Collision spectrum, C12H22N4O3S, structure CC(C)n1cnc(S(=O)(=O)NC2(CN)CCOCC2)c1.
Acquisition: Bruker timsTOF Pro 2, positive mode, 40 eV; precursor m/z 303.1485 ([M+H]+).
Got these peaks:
67.0546,14.2 [C5H7+];
69.0696,4.1 [C5H9+];
70.0654,5.0 [C4H8N+];
77.0394,5.4 [C6H5+];
79.0545,9.7 [C6H7+];
84.0808,3.7 [C5H10N+];
87.0014,2.1 [C2H3N2S+];
96.0809,5.6 [C6H10N+];
97.0653,60.2 [C6H9O+];
109.0763,4.3 [C6H9N2+];
114.0913,14.8 [C6H12NO+];
130.9916,44.5 [C3H3N2O2S+];
148.0181,22.5;
173.0386,100.0 [C6H9N2O2S+];
175.0337,3.9;
190.0650,26.5 [C6H12N3O2S+]
CCS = 170.9
